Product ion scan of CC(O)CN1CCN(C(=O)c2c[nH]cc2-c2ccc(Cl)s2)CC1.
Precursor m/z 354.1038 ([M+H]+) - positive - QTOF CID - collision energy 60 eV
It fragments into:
**strong (>30%)** 146.0062 [C8H4NS+] 147.0140 [C8H5NS+] 174.0010 [C9H4NOS+] 175.0091 209.9779 [C9H5ClNOS+]
**medium (5-30%)** 72.0815 [C4H10N+] 84.0686 [C4H8N2+] 84.0812 [C5H10N+] 98.0969 [C6H12N+] 102.0917 [C5H12NO+] 120.0037 127.1234 [C7H15N2+] 138.0108 145.1337 [C7H17N2O+] 154.9724 166.0057 181.9829 [C8H5ClNS+]
**weak (<5%)** 70.0663 [C4H8N+] 118.9957 150.0119
